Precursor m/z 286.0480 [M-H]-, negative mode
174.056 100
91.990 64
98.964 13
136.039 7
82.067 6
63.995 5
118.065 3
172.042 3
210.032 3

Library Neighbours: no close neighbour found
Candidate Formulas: C14H5N7O (-1.0 ppm), C9H16F2NO3PS (-1.3 ppm), C12H14ClNO5 (-2.7 ppm), C11H11F2N3O2S (+4.4 ppm), C13H10ClN5O (-7.4 ppm); 44 CHNOPSFCl formulas within 10 ppm
Formula: C12H14ClNO5
Smiles: COCC1(C(=O)O)CCCN1C(=O)c1ccc(Cl)o1
Instrument: Bruker timsTOF Pro 2
Collision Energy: 40 eV
Ccs: 232.6
